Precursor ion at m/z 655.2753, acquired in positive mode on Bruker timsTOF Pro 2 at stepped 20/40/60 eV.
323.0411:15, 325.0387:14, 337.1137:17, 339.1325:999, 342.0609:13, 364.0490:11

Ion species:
[2M+Na]+
Give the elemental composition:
C17H20N2O4
Index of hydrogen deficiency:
9
